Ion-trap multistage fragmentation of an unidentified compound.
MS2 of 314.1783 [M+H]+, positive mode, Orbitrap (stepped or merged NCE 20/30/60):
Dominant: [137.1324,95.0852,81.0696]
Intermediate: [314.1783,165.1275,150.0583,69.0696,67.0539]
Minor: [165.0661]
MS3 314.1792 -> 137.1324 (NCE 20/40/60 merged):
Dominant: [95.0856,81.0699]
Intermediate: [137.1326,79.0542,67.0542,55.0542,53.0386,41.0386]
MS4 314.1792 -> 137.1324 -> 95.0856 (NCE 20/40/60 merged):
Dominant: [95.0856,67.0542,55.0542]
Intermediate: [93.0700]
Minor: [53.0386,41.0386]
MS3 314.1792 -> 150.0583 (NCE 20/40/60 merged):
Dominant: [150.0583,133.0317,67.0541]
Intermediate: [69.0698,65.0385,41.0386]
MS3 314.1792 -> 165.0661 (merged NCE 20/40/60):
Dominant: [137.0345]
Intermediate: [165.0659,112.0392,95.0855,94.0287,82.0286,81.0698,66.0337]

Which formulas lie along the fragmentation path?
C16H28NO3S+ -(C6H11NO3S)-> C10H17+ -(C3H6)-> C7H11+
C16H28NO3S+ -(C11H16O)-> C5H12NO2S+
- From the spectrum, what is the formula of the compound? C16H27NO3S
- 2D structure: S1(=O)(=O)CCC(NC(=O)C2CCC3CCCCC3C2)CC1
